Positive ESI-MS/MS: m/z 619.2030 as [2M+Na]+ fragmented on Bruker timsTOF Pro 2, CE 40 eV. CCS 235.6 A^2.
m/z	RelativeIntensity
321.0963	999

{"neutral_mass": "298.1066", "formula": "C15H14N4O3"}
